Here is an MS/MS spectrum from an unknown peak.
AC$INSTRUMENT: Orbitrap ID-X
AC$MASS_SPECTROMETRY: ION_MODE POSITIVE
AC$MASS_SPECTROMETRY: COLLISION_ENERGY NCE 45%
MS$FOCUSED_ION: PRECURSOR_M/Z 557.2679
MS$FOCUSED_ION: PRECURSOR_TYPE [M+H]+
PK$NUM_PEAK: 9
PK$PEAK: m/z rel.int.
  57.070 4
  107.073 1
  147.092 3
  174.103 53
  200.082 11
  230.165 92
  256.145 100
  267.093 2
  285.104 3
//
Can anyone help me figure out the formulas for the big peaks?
285.104 C16H14FN2O2+; 256.145 C15H18N3O+; 230.165 C14H20N3+; 200.082 C11H10N3O+; 174.103 C10H12N3+; 57.070 C4H9+
What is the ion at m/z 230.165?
C14H20N3+
What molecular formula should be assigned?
C31H33FN6O3
How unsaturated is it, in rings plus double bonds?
18
Which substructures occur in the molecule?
alcohol, urea, benzene ring, pyrazole, aryl fluoride
Candidate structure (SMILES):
c1nn(CCO)c2ccc(Oc3ccc(F)cc3CNC(=O)Nc3cc(C(C)(C)C)nn3-c3ccc(C)cc3)cc12
So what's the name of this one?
Pexmetinib
